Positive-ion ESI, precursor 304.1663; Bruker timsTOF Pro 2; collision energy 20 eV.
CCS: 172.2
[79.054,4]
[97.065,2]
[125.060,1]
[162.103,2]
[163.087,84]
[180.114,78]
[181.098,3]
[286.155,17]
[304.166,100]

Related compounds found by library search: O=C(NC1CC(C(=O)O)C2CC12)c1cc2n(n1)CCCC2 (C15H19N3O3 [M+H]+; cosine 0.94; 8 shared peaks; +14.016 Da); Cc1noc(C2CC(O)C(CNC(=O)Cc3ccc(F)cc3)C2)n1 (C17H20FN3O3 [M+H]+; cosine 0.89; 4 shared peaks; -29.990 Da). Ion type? [M+H]+. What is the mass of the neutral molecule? 303.1583. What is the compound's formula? C16H21N3O3. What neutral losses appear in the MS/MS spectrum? H2O (water) to 286.155. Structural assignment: CC1CCCc2cc(C(=O)NC3CC(C(=O)O)C4CC34)nn21.
